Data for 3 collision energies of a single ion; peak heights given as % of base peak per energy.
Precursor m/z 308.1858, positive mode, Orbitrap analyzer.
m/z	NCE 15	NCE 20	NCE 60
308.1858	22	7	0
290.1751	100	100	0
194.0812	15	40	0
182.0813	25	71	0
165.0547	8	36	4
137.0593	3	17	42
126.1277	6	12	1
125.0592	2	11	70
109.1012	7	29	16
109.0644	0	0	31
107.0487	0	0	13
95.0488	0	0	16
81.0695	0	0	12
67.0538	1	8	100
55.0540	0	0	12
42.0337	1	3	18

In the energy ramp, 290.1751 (C17H24NO3+) starts as the base peak and 67.0538 (C5H7+) ends as it.
{"adduct": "[M+H]+", "fragments": "290.1751 C17H24NO3+, 194.0812 C10H12NO3+, 182.0813 C9H12NO3+, 165.0547 C9H9O3+, 137.0593 C8H9O2+, 126.1277 C8H16N+, 125.0592 C7H9O2+, 109.1012 C8H13+", "formula": "C17H25NO4", "smiles": "COc1cccc(OCC(=O)NCC(O)C2CCCCC2)c1"}
